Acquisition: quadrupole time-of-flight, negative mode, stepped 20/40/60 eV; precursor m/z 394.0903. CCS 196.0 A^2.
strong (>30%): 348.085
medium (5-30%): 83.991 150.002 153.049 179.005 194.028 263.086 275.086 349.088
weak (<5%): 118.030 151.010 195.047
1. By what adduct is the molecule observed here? [M+HCOO]-
2. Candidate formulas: C16H19N3O2S2 (+0.7 ppm), C15H18ClF2NO4 (+8.2 ppm), C17H9F2N7 (+9.6 ppm); 96 CHNOPSFCl formulas within 10 ppm
3. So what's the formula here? C16H19N3O2S2
4. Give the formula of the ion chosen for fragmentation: C17H20N3O4S2-
5. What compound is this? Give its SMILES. CS(=O)c1ccc(CNC(=O)NC(c2nccs2)C2CC2)cc1
